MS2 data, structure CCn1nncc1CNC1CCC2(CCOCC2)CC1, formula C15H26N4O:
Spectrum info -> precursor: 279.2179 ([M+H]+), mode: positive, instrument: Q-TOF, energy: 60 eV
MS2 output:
strong (>30%): 98.072 [C4H8N3+] 93.070 [C7H9+] 91.055 [C7H7+] 82.041 [C3H4N3+] 81.071 [C6H9+] 79.055 [C6H7+] 77.039 [C6H5+] 70.041 [C2H4N3+] 67.055 [C5H7+]
medium (5-30%): 110.072 [C5H8N3+] 109.102 [C8H13+] 107.086 [C8H11+] 105.071 [C8H9+] 95.086 [C7H11+] 65.039 [C5H5+]
weak (<5%): 69.045
